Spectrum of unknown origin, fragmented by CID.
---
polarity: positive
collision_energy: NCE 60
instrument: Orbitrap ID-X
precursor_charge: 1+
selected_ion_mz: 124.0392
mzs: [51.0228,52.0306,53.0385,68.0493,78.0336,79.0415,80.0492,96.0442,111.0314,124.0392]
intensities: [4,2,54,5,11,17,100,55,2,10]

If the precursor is [M+H]+, then M = 124.0392 - 1.0073 = 123.0319 Da.
Note: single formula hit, C6H5NO2, err -0.9 ppm, RDBE 5 (window 5 ppm).
Peak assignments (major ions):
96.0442 C5H6NO+, loss of carbon monoxide (CO)
80.0492 C5H6N+, loss of carbon dioxide (CO2)
79.0415 C5H5N+, loss of CHO2
78.0336 C5H4N+, loss of formic acid (or H2O + CO) (CH2O2)
Biosynthesis-based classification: Alkaloids > Nicotinic acid alkaloids > Pyridine alkaloids
Taken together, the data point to Isonicotinic acid (C6H5NO2; O=C(O)c1ccncc1).
